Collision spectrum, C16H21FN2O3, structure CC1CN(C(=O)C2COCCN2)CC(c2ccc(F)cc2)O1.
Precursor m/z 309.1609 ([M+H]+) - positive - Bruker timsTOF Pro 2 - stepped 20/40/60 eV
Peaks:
86.061[100]; 103.055[3]; 109.045[3]; 123.061[4]; 136.056[3]
178.104[11]; 196.114[44]; 224.109[3]; 309.162[33]
